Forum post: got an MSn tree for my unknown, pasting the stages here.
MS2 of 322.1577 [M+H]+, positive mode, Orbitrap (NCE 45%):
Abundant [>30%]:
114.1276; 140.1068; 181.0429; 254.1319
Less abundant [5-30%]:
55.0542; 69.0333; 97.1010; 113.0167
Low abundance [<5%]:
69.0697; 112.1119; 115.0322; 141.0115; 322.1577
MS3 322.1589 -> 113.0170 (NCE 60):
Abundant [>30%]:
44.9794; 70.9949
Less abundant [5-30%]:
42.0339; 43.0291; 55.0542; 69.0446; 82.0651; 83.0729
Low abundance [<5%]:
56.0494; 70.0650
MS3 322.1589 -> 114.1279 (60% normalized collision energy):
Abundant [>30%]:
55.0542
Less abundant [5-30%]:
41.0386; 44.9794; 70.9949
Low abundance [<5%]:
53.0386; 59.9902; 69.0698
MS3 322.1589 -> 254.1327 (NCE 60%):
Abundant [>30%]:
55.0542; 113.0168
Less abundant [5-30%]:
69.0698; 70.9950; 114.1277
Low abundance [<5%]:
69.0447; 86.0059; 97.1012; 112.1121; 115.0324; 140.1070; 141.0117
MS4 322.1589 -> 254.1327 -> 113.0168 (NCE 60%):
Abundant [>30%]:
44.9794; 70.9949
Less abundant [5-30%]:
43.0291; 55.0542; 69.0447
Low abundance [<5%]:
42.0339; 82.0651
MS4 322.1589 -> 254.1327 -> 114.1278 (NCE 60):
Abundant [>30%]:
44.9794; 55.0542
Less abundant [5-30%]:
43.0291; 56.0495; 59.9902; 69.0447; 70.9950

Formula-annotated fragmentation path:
C16H24N3O2S+ -(C12H19NO2)-> C4H5N2S+
C16H24N3O2S+ -(C9H8N2O2S)-> C7H16N+
C16H24N3O2S+ -(C4H4O)-> C12H20N3OS+ -(C8H15NO)-> C4H5N2S+
C16H24N3O2S+ -(C4H4O)-> C12H20N3OS+ -(C5H4N2OS)-> C7H16N+
From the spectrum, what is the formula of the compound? C16H23N3O2S. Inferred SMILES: CCC1CCCCN1C(=O)Cc1csc(NC(=O)C2CC2)n1.
